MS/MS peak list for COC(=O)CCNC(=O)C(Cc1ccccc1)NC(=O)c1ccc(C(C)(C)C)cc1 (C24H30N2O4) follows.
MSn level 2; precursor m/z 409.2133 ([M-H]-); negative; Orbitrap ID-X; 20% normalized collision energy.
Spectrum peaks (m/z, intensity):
m/z (Th), RelativeIntensity
146.0599, 276
176.1066, 327
323.1741, 999
